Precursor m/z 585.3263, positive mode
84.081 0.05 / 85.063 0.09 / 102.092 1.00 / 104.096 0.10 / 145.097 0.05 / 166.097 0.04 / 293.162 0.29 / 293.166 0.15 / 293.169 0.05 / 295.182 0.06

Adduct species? [2M+H]+. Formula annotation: C16H21FN2O2. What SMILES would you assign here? O=C(NCC1(c2cccc(F)c2)CC1)NC1CCCOC1. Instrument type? Bruker timsTOF Pro 2. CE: 40 eV. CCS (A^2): 237.9.
